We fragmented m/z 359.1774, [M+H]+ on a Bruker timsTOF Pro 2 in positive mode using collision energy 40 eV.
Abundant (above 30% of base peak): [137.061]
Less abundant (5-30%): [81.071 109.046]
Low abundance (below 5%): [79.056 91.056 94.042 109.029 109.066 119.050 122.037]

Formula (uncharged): C20H23FN2O3
Molecule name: 2-(2-fluorophenyl)-1-{4-[2-(propan-2-yl)furan-3-carbonyl]piperazin-1-yl}ethan-1-one
Proposed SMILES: CC(C)c1occc1C(=O)N1CCN(C(=O)Cc2ccccc2F)CC1
